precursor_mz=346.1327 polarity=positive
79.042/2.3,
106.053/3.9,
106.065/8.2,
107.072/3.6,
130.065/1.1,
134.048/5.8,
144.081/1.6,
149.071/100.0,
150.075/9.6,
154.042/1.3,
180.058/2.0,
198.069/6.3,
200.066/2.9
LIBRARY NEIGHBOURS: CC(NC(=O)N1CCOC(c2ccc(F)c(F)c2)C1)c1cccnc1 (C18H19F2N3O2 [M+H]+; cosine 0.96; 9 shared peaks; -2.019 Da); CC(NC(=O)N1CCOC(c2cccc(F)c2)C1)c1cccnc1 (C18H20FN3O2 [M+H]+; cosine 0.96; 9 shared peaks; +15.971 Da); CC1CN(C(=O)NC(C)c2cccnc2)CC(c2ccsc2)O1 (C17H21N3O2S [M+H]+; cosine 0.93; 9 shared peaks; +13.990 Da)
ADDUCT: [M+H]+
NEUTRAL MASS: 345.1244
FORMULA: C18H20ClN3O2
SMILES: CC(NC(=O)N1CCOC(c2ccccc2Cl)C1)c1cccnc1
INSTRUMENT: Bruker timsTOF Pro 2
COLLISION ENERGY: 40 eV
CCS: 185.6
